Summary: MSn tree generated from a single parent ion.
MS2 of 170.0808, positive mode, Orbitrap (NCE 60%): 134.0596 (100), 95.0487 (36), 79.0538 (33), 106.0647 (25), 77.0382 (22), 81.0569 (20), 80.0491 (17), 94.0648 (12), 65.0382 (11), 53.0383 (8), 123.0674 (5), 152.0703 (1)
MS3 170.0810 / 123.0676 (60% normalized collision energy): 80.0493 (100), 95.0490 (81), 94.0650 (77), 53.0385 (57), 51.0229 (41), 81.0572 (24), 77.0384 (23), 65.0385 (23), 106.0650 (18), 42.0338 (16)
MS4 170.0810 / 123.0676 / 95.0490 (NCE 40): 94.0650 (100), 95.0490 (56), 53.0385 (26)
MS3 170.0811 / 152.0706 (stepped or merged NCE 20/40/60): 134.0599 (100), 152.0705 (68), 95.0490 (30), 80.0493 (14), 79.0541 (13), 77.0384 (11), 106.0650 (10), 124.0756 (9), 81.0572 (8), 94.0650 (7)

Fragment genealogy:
C8H12NO3+, minus CH3O2 gives C7H9NO+, minus CH2N gives C6H7O+
C8H12NO3+, minus H2O gives C8H10NO2+
Precursor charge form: [M+H]+
What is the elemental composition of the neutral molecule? C8H11NO3
Superclass/class: Pyridoxines
Structure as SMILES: Cc1ncc(CO)c(CO)c1O
Name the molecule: pyridoxine
